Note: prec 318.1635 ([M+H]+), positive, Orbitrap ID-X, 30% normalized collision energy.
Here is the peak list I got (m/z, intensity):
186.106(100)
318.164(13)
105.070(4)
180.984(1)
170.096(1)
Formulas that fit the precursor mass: C17H23N3OS (+0.1 ppm), C12H26F2NO4P (-1.7 ppm), C15H25FNO3P (+1.9 ppm); 14 CHNOPSFCl formulas within 5 ppm
Identify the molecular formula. C17H23N3OS
rdbe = 8
Any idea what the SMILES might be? CCCCCCc1nnc(NC(=O)CCc2ccccc2)s1
